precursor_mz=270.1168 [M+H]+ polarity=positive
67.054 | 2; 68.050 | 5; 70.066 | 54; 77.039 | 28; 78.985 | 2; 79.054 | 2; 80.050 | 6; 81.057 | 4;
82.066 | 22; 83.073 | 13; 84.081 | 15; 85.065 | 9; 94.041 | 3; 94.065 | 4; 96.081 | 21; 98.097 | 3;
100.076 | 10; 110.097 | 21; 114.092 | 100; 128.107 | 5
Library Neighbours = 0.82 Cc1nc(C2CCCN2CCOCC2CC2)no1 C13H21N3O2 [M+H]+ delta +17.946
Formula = C13H19NO3S
Fragments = 114.092 C6H12NO+, 110.097 C7H12N+, 82.066 C5H8N+, 77.039 C6H5+, 70.066 C4H8N+
Smiles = O=S(=O)(CCN1CCCC1CO)c1ccccc1
Instrument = Bruker timsTOF Pro 2
Collision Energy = 60 eV
Ccs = 157.3
